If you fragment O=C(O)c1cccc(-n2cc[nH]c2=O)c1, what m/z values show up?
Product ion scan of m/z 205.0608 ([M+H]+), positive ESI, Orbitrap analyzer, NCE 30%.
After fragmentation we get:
{"mass_to_charge": [187.050, 177.066, 205.061, 159.055, 116.049],
 "relInt": [100, 67, 26, 20, 11]}
